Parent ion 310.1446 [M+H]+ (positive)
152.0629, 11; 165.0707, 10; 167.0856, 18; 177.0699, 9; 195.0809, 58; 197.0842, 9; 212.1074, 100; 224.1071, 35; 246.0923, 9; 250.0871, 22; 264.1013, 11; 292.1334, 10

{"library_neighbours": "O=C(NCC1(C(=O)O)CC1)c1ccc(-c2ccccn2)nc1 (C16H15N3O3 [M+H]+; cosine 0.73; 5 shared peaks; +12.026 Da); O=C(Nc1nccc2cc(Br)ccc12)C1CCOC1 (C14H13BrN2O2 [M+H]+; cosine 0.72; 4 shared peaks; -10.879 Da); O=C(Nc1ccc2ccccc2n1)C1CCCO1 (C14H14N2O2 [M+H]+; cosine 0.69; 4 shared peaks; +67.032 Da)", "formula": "C19H19NO3", "smiles": "O=C(Nc1cccc(-c2ccc3c(c2)CCO3)c1)C1CCOC1", "instrument": "Bruker timsTOF Pro 2", "collision_energy": "40 eV"}
